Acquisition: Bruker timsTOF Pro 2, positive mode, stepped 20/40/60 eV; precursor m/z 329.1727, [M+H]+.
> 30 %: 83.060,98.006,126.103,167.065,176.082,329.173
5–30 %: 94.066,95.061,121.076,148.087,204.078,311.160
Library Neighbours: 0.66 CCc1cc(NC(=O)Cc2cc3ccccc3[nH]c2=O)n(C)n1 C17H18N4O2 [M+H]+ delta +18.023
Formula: C16H20N6O2
Fragments: 176.082 C9H10N3O+, 126.103 C6H12N3+, 83.060 C4H7N2+
Groups: amide; imidazole; pyrazole; pyrimidine
Smiles: Cc1nc2cc(=O)[nH]n2c(C)c1CC(=O)N(C)CCc1c[nH]cn1
Name: 2-{5,7-dimethyl-2-oxo-1H,2H-pyrazolo[1,5-a]pyrimidin-6-yl}-N-[2-(1H-imidazol-4-yl)ethyl]-N-methylacetamide
